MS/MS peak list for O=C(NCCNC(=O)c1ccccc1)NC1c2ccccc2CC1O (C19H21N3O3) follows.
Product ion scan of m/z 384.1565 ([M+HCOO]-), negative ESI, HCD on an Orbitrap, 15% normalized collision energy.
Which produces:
{"data": [[41.998, 4, "CNO-"], [44.998, 10], [162.017, 10], [162.056, 5, "C9H8NO2-"], [163.020, 5], [163.087, 8, "C9H11N2O-"], [174.056, 5, "C10H8NO2-"], [189.066, 19, "C10H9N2O2-"], [320.140, 26, "C19H18N3O2-"], [338.151, 100, "C19H20N3O3-"], [384.155, 2]]}
